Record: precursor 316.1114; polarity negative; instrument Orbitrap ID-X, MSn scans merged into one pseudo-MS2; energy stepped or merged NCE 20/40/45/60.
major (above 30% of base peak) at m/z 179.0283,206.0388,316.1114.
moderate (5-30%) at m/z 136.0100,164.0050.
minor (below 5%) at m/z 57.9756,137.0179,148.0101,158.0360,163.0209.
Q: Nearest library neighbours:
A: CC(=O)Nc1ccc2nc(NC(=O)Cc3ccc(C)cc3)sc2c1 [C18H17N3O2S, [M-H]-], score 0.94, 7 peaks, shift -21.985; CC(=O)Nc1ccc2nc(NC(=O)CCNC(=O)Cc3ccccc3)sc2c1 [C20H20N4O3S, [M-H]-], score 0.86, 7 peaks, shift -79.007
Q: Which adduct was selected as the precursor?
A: [M-H]-
Q: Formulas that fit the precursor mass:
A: C8H18ClF2N7O2 (+2.6 ppm), C10H24ClN3O4S (+3.4 ppm), C16H19N3O2S (-3.5 ppm), C14H13F2N7 (-4.3 ppm); 23 CHNOPSFCl formulas within 5 ppm
Q: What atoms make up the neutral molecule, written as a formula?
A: C16H19N3O2S
Q: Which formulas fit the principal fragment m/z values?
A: 206.0388 C9H8N3OS-, 179.0283 C8H7N2OS-
Q: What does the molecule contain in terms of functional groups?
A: amide, benzene ring, thiazole
Q: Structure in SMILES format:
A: O=C(C)Nc1ccc2nc(NC(=O)C3CCCCC3)sc2c1
